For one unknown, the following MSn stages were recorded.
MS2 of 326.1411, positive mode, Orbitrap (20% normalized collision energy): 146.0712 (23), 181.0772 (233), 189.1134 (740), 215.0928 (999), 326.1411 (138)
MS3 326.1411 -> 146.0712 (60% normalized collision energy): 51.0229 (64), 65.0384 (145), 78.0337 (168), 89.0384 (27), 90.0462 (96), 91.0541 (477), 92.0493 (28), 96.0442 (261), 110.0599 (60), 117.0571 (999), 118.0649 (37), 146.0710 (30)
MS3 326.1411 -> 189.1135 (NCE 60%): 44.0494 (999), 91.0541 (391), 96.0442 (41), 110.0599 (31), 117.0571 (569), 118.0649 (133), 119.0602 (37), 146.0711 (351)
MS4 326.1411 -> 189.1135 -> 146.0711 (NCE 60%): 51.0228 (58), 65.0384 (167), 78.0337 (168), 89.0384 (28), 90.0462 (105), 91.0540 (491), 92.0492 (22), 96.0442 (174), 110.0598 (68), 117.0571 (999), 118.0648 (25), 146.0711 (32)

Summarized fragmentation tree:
C17H17FN5O+ -(C9H9FN2O)-> C8H8N3+
C17H17FN5O+ -(C7H4FNO)-> C10H13N4+ -(C2H5N)-> C8H8N3+
{"adduct": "[M+H]+", "formula": "C17H16FN5O", "smiles": "O=C(NCCn1ccc(-c2ccccn2)n1)Nc1ccc(F)cc1"}
